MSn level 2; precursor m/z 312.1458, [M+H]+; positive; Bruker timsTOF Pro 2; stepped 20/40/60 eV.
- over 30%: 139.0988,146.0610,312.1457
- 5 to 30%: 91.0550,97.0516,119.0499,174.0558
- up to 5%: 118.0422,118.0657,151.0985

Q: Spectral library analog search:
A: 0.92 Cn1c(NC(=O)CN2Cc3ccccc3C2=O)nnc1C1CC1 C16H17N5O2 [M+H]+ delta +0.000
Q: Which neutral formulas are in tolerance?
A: C16H17N5O2 (+1.0 ppm), C11H20F3N5S (-2.0 ppm), C8H22ClN9S (-7.1 ppm), C14H16F3N5 (+8.8 ppm); 27 CHNOPSFCl formulas within 10 ppm
Q: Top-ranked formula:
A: C16H17N5O2
Q: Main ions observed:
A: 174.0558 C10H8NO2+; 151.0985 C7H11N4+; 146.0610 C9H8NO+; 139.0988 C6H11N4+; 119.0499 C8H7O+; 118.0657 C8H8N+; 97.0516 C3H5N4+; 91.0550 C7H7+
Q: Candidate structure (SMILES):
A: O=C(CN1Cc2ccccc2C1=O)Nc1nnc2n1CCCC2
